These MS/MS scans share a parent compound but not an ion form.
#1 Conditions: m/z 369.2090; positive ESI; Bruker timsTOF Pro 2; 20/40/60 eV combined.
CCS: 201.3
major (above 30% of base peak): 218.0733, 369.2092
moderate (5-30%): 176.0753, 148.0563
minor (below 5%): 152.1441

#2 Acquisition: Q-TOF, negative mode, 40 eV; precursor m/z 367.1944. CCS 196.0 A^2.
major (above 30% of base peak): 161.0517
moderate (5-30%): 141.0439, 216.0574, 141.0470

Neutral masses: 368.2017 from 369.2090 as [M+H]+; 368.2017 from 367.1944 as [M-H]-.
Formula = C21H25FN4O
Fragments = from the [M-H]- precursor, 216.0574 C11H7FN3O-; 161.0517 C9H6FN2-; 141.0439 C9H5N2-
Smiles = O=C(NCc1ccc(-n2ccnc2)c(F)c1)N1CCCC2(CC=CCC2)C1
